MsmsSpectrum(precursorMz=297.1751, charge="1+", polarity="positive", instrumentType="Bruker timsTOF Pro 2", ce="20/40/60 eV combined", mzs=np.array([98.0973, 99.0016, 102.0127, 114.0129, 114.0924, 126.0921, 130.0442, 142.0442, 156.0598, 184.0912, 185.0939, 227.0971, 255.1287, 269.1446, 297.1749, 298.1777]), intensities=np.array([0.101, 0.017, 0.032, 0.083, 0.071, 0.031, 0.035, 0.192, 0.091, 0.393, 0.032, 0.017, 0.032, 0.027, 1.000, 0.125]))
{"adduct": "[M+H]+", "formula": "C14H24N4OS", "groups": "lactam; thioether", "smiles": "S(CCC)c1nnc(CN2CCCCCC2=O)n1CC"}
